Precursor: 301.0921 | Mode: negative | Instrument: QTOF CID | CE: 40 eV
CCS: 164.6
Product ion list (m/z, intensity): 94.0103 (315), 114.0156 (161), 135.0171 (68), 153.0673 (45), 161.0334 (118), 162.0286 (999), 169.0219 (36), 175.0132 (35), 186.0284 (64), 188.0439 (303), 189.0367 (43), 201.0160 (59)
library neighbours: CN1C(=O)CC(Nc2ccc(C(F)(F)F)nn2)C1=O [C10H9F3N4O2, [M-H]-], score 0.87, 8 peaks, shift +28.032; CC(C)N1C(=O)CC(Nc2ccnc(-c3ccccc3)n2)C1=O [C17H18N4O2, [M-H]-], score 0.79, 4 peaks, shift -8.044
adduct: [M-H]-
neutral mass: 302.0991
formula: C12H13F3N4O2
name: 1-(propan-2-yl)-3-{[6-(trifluoromethyl)pyridazin-3-yl]amino}pyrrolidine-2,5-dione
smiles: c1cc(NC2CC(=O)N(C(C)C)C2=O)nnc1C(F)(F)F
